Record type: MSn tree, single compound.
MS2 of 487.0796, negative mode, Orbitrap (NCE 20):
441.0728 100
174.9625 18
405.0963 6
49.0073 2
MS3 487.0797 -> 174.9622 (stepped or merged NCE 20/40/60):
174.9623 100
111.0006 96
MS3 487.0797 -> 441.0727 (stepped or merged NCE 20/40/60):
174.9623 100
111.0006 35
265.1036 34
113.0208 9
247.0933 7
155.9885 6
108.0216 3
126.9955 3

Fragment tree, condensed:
C22H22ClF2O6S- -(C16H18F2O4)-> C6H4ClO2S-
C22H22ClF2O6S- -(CH2O2)-> C21H20ClF2O4S-
Name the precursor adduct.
[M+HCOO]-
Molecular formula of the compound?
C21H21ClF2O4S
Which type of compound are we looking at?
Fatty acids and conjugates
Candidate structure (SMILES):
c1c(F)ccc(F)c1C1(S(=O)(=O)c2ccc(Cl)cc2)CCC(CCC(=O)O)CC1
